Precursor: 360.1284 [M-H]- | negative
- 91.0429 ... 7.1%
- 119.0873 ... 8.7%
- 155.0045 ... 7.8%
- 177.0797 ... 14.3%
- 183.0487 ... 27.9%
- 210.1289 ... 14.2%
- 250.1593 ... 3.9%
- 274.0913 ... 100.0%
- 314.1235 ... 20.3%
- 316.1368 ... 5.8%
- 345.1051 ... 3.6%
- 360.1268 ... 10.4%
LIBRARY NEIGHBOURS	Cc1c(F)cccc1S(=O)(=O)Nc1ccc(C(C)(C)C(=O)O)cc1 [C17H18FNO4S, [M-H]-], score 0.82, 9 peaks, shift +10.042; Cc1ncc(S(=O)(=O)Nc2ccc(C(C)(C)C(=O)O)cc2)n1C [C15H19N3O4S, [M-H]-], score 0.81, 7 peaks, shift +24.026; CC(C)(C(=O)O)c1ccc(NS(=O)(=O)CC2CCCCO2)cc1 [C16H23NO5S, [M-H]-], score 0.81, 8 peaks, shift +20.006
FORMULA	C19H23NO4S
RDBE	9
GROUPS	carboxylic acid; aniline nitrogen; sulfonamide; benzene ring
SMILES	Cc1cc(C)c(S(=O)(=O)Nc2ccc(C(C)(C)C(=O)O)cc2)c(C)c1
NAME	2-methyl-2-[4-(2,4,6-trimethylbenzenesulfonamido)phenyl]propanoic acid
INSTRUMENT	Bruker timsTOF Pro 2
COLLISION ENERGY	40 eV
CCS	188.8
